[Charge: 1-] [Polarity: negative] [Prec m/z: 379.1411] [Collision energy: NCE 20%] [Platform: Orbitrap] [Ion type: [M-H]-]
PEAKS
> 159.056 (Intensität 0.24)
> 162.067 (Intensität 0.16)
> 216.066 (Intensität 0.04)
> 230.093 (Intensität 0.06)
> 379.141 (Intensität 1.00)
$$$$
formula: C20H20N4O4
name: 1-(2-methoxyphenyl)-4-{2-oxo-1H,2H,3H,4H,5H-pyrido[3,4-b][1,4]diazepine-5-carbonyl}pyrrolidin-2-one
smiles: c1nccc2c1N(C(=O)C1CC(=O)N(c3ccccc3OC)C1)CCC(=O)N2
